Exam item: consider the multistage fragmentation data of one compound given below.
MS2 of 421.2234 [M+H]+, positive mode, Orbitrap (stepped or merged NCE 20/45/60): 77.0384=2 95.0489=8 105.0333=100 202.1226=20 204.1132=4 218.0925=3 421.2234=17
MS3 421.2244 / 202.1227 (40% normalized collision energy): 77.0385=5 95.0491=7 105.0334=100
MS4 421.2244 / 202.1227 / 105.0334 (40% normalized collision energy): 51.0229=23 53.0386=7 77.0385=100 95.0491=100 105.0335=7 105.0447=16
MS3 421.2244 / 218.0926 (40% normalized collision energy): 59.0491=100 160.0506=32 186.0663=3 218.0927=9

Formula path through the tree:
C24H29N4O3+, minus C11H13N3O2 gives C13H16NO+, minus C6H11N gives C7H5O+
C24H29N4O3+, minus C13H17NO gives C11H12N3O2+
Q: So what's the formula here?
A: C24H28N4O3
Q: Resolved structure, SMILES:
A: COCCn1c(NC(=O)C2(C)CCCN(C(=O)c3ccccc3)C2)nc2ccccc21
